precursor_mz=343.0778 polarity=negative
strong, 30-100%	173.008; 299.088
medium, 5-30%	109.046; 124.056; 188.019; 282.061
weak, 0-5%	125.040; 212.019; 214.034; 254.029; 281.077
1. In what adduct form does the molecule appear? [M-H]-
2. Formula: C14H17FN2O5S
3. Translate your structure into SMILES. Cc1cc(S(=O)(=O)NCC2(CC(N)=O)CC2)cc(C(=O)O)c1F
4. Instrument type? Bruker timsTOF Pro 2
5. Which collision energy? stepped 20/40/60 eV
6. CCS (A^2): 172.2
